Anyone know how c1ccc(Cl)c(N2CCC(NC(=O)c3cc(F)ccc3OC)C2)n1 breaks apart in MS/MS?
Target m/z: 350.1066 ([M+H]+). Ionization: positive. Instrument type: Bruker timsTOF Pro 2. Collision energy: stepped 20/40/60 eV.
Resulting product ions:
• 95.029; 0.183
• 97.045; 0.054
• 110.017; 0.144
• 138.011; 0.070
• 141.022; 0.112
• 153.035; 1.000
• 181.053; 0.093
• 350.108; 0.571
Collision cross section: 178.4
